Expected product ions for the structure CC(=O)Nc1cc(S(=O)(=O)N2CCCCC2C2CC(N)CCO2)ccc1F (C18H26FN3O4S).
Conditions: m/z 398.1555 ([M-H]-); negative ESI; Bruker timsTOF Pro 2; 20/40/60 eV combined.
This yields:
378.1501[100][C18H24N3O4S-] 131.0377[45][C8H5NO-] 194.9997[19] 398.1559[10][C18H25FN3O4S-]
Collision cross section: 187.4
